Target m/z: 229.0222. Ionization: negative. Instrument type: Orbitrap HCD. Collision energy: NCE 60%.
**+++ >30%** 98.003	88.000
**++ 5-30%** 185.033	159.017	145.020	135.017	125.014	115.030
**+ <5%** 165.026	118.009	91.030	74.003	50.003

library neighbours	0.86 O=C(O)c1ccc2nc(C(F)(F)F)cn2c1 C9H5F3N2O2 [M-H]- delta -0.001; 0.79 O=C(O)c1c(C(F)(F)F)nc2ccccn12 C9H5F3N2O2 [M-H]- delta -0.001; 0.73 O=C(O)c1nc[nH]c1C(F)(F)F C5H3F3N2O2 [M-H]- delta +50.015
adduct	[M-H]-
formula	C9H5F3N2O2
neutral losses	CO2 (carbon dioxide) to 185.033
groups	carboxylic acid; pyridine; imidazole; trifluoromethyl
smiles	O=C(O)c1ccn2cc(C(F)(F)F)nc2c1
